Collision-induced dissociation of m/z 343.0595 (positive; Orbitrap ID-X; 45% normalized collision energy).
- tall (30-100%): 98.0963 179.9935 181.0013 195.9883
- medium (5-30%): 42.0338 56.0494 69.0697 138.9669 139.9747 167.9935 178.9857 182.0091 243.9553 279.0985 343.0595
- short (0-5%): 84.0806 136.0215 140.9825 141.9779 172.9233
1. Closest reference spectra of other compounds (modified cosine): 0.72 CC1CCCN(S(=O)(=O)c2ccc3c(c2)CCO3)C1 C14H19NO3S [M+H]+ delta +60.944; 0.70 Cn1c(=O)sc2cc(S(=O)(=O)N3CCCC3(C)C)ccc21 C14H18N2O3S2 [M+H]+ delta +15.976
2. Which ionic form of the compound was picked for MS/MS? [M+H]+
3. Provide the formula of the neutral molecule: C14H18N2O2S3
4. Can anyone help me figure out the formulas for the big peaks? 243.9553 C8H6NO2S3+, 195.9883 C8H6NOS2+, 182.0091 C8H8NS2+, 181.0013 C8H7NS2+, 179.9935 C8H6NS2+, 167.9935 C7H6NS2+, 98.0963 C6H12N+, 56.0494 C3H6N+
5. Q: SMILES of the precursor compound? Cc1nc(-c2ccc(S(=O)(=O)N3CCC(C)CC3)s2)cs1
